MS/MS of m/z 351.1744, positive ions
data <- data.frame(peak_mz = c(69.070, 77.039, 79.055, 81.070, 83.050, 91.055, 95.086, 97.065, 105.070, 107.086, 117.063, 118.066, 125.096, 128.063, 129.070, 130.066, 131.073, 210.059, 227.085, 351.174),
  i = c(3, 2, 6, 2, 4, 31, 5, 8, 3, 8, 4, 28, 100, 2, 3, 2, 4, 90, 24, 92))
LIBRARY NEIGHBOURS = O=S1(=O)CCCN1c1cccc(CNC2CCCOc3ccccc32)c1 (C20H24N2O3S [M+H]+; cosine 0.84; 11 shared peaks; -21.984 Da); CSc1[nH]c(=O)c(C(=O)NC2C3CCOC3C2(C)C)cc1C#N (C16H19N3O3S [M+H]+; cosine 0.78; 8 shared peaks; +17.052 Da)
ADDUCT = [M+H]+
NEUTRAL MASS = 350.1664
FORMULA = C18H26N2O3S
FRAGMENTS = 210.059 C10H12NO2S+; 125.096 C8H13O+; 91.055 C7H7+
SMILES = CC1(C)C(NCc2cccc(N3CCCS3(=O)=O)c2)C2CCOC21
INSTRUMENT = Bruker timsTOF Pro 2
COLLISION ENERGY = 20/40/60 eV combined
CCS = 181.9
